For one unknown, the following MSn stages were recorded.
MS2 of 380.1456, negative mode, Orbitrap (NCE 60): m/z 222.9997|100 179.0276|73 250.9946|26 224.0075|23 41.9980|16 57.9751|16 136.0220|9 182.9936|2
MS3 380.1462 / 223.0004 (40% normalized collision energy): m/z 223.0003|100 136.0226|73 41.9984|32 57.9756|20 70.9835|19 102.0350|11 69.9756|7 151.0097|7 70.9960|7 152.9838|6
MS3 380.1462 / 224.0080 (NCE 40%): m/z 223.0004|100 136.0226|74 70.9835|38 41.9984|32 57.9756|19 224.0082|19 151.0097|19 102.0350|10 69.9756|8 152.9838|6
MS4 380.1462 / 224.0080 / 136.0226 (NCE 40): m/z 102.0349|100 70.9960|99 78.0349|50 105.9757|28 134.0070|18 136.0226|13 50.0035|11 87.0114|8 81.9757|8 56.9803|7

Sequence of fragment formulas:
C18H26N3O2S2-, minus C9H19NO gives C9H7N2OS2-
C18H26N3O2S2-, minus C9H18NO gives C9H8N2OS2-
{"adduct": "[M-H]-", "formula": "C18H27N3O2S2", "smiles": "CCCCN(CCCC)C(=O)CSc1nc2sc(C)c(C)c2c(=O)[nH]1"}
